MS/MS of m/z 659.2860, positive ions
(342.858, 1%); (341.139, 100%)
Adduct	[2M+Na]+
Formula	C16H19FN4O2
Fragments	341.139 C16H19FN4NaO2+
Instrument	Bruker timsTOF Pro 2
Collision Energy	20 eV
Ccs	236.1
